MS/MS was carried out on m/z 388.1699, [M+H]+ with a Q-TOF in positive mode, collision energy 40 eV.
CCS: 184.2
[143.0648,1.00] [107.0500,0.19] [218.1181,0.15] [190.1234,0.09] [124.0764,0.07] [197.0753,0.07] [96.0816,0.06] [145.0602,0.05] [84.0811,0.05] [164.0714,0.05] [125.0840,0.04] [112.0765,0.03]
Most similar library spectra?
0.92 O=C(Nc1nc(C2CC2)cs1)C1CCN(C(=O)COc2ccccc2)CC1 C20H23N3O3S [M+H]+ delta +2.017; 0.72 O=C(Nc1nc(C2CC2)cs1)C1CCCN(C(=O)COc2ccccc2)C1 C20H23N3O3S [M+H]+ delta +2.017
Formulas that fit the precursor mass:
C25H22FNO2 (-2.2 ppm), C20H25N3O3S (+2.5 ppm), C19H27ClFNO4 (+3.5 ppm), C17H29ClF3NOS (+4.1 ppm), C14H30FN3O4S2 (-9.2 ppm); 95 CHNOPSFCl formulas within 10 ppm
Assigned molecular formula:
C20H25N3O3S
What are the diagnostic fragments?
84.0811 = tetrahydropyridinium (piperidine type)
RDBE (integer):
10
Translate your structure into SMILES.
CC(C)c1csc(NC(=O)C2CCN(C(=O)COc3ccccc3)CC2)n1
Assigned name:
1-(2-phenoxyacetyl)-N-[4-(propan-2-yl)-1,3-thiazol-2-yl]piperidine-4-carboxamide
